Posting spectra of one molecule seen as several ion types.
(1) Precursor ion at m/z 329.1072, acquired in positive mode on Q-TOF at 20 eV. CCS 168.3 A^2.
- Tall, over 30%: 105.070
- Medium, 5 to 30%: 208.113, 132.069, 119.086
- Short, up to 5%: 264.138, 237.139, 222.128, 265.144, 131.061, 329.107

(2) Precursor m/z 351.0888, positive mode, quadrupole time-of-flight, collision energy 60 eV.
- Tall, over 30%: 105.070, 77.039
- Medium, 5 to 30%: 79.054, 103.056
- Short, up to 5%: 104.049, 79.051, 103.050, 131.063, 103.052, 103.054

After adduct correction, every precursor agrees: 328.0999 from 329.1072 as [M+H]+, 328.0996 from 351.0888 as [M+Na]+.
1. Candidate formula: C16H16N4O2S
2. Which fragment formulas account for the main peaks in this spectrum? from the [M+H]+ precursor, 105.070 C8H9+
3. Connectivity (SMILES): Cc1ccc(CS(=O)(=O)Cc2nnnn2-c2ccccc2)cc1
